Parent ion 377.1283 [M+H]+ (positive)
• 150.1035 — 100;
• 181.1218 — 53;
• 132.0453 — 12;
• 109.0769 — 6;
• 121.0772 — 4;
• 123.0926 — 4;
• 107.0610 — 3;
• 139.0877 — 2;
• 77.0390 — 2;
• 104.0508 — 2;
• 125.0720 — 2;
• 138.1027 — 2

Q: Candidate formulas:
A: C13H23ClF2N2O6 (-0.7 ppm), C17H20N4O4S (+1.3 ppm), C12H15F3N8O3 (-2.4 ppm); 126 CHNOPSFCl formulas within 10 ppm
Q: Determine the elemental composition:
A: C17H20N4O4S
Q: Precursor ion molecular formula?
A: C17H21N4O4S+
Q: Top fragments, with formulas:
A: 150.1035 C8H12N3+, 132.0453 C8H6NO+, 123.0926 C7H11N2+, 121.0772 C7H9N2+, 109.0769 C6H9N2+, 107.0610 C6H7N2+
Q: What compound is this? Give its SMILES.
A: CCn1cc(C2CN(S(=O)(=O)Cc3noc4ccccc34)CCO2)cn1
Q: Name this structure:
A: 3-({[2-(1-ethyl-1H-pyrazol-4-yl)morpholin-4-yl]sulfonyl}methyl)-1,2-benzoxazole
Q: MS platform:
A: Bruker timsTOF Pro 2
Q: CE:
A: 40 eV
Q: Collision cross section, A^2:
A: 187.1
